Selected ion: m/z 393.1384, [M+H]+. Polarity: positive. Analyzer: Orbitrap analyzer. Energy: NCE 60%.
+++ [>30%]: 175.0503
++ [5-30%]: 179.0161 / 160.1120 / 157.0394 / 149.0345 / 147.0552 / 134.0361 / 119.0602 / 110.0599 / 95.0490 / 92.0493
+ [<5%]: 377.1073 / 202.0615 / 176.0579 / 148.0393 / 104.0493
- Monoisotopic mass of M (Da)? 392.1307
- Composition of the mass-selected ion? C21H21N4O2S+
- Deduce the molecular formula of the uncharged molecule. C21H20N4O2S
- From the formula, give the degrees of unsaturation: 14
- What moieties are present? benzene ring
- Propose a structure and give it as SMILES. CC(C)(C)c1ccc(-c2nnc3sc(-c4ccc5c(c4)OCCO5)nn23)cc1
